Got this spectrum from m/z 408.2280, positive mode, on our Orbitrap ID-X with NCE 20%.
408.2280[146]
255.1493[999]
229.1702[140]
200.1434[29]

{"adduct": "[M+H]+", "candidate_formulas": "C24H29N3O3 (-0.4 ppm), C17H34F4NO3P (-1.3 ppm), C18H30N7O2P (+2.1 ppm), C21H30FN3O4 (-3.2 ppm); 34 CHNOPSFCl formulas within 5 ppm", "formula": "C24H29N3O3", "groups": "methoxy, urea, benzene ring, indole", "smiles": "COc1ccc(OC)c(NC(=O)N2CCc3cn(CC(C)C)c4cccc(c34)C2)c1"}
